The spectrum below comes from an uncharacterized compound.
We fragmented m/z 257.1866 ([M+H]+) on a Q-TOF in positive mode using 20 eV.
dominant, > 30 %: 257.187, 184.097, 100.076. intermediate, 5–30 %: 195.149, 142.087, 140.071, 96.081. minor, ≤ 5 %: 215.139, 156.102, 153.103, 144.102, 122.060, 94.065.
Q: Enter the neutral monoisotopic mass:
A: 256.1787
Q: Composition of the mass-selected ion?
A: C13H25N2O3+
Q: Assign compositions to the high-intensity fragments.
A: 195.149 C11H19N2O+; 184.097 C9H14NO3+; 156.102 C8H14NO2+; 142.087 C7H12NO2+; 140.071 C7H10NO2+; 122.060 C7H8NO+; 100.076 C5H10NO+; 96.081 C6H10N+
Q: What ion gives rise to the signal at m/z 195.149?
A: C11H19N2O+
Q: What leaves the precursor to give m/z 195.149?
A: C2H6O2
Q: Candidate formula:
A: C13H24N2O3
Q: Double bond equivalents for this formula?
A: 3
Q: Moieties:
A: urea; piperidine
Q: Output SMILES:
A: CC(C)N(C)C(=O)N1CCC2(CC1)COCCO2
